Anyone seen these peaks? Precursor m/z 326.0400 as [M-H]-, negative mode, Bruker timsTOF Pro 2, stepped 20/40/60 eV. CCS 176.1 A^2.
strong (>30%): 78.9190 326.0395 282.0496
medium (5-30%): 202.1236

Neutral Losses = CO2 (carbon dioxide) to 282.0496
Formula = C14H18BrNO3
Smiles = Cc1cc(Br)cc(C(=O)NC(CC(C)C)C(=O)O)c1
Name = (2S)-2-[(3-bromo-5-methylphenyl)formamido]-4-methylpentanoic acid
